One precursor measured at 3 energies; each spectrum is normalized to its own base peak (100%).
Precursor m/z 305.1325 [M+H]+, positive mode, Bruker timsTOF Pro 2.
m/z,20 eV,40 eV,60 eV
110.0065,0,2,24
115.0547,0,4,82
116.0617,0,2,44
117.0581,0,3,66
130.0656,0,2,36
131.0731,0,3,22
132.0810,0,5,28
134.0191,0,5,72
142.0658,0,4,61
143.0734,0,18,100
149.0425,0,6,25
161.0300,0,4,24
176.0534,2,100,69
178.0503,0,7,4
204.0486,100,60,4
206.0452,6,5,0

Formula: C16H20N2O2S
Smiles: C1COCCC1NC(=O)c1c(-n2cccc2)sc(C)c1C
